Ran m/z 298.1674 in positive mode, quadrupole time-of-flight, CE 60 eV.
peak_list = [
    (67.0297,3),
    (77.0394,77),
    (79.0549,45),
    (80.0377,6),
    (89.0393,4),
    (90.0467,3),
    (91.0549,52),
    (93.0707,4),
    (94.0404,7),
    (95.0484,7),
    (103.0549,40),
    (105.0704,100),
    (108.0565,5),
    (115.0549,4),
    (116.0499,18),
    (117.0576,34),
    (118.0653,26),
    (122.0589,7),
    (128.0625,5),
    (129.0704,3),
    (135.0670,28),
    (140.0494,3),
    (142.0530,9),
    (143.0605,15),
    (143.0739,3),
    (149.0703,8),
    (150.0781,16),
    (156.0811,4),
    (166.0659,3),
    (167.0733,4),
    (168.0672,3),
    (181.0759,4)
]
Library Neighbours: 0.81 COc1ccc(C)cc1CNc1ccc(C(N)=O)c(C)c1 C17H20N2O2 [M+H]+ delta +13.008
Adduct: [M+H]+
Neutral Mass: 297.1590
Candidate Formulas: C13H28FNOS2 (+1.6 ppm), C16H19N5O (+3.9 ppm), C13H25F2NO2S (+9.1 ppm); 19 CHNOPSFCl formulas within 10 ppm
Formula: C16H19N5O
Fragments: 135.0670 C6H7N4+; 118.0653 C8H8N+; 117.0576 C8H7N+; 105.0704 C8H9+; 103.0549 C8H7+; 91.0549 C7H7+; 79.0549 C6H7+; 77.0394 C6H5+
Smiles: CCOCc1ccccc1CNc1ccc2nc(C)nn2n1
